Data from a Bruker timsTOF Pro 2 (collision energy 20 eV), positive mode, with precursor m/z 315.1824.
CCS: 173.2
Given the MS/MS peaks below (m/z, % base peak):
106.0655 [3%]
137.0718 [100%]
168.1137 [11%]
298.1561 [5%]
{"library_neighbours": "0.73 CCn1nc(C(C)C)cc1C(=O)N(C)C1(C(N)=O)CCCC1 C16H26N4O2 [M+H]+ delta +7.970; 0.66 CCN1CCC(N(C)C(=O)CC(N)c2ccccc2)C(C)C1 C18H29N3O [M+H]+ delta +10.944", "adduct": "[M+H]+", "formula": "C17H22N4O2", "smiles": "Cc1nn(C)c(C)c1C(=O)N(C)C(CC(N)=O)c1ccccc1"}
